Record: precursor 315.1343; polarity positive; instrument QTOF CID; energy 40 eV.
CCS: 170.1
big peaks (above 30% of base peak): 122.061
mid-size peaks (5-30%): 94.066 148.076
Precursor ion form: [M+H]+. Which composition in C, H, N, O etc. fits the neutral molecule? C17H18N2O4. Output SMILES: Cc1ccc(C(=O)N2CCOc3ccccc3C2C(=O)O)n1C.
